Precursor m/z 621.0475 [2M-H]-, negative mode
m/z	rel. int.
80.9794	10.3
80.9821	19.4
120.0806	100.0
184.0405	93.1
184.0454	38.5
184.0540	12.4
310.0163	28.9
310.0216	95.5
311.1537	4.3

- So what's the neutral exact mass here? 311.0286
- Identify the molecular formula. C13H13NO4S2
- Any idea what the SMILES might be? Cc1cccc(NS(=O)(=O)c2cc(C(=O)O)cs2)c1C
- Which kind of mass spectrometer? Bruker timsTOF Pro 2
- Which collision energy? 40 eV
- Collision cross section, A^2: 229.7
